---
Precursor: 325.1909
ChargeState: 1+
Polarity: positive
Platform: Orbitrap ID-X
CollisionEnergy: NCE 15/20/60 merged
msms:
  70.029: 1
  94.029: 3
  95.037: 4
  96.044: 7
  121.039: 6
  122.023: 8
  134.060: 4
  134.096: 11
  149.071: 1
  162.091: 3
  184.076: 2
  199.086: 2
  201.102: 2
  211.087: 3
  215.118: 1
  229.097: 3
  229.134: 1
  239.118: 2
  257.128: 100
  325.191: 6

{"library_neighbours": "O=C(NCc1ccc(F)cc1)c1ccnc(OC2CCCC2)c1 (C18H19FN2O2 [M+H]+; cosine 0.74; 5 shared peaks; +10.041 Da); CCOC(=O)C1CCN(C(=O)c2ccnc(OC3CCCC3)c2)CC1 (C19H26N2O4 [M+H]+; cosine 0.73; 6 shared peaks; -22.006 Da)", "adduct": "[M+H]+", "neutral_mass": "324.1838", "formula": "C20H24N2O2", "precursor_ion": "C20H25N2O2+", "smiles": "CCN(C(=O)c1ccnc(OC2CCCC2)c1)c1ccccc1C"}
